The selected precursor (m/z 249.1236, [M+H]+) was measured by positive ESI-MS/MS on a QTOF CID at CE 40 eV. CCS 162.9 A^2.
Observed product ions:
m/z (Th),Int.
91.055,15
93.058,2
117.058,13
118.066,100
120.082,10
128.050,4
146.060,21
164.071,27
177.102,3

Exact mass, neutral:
248.1161
Give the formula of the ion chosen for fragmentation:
C13H17N2O3+
Major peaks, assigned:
146.060 C9H8NO+, 120.082 C8H10N+, 118.066 C8H8N+, 117.058 C8H7N+, 91.055 C7H7+
Suggest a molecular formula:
C13H16N2O3
Which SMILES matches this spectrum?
c1ccncc1C1CC1C(=O)N(C)C(C)C(=O)O
